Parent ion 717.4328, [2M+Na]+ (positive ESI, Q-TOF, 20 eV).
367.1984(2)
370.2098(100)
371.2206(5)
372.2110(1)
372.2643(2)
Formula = C19H29N3O3
